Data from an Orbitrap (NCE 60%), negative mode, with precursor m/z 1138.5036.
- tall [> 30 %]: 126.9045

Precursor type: [M-H]-
Monoisotopic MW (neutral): 1139.5120
Which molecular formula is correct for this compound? C20H14I6N2O6
Which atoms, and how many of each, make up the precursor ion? C20H13I6N2O6-
Neutral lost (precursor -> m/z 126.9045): C20H13I5N2O6
Classification: Benzoic acids and derivatives
Substructure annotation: carboxylic acid; amide; benzene ring
Give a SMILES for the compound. O=C(CCCCC(=O)Nc1c(I)cc(I)c(C(=O)O)c1I)Nc1c(I)cc(I)c(C(=O)O)c1I
Record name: Iodipamide
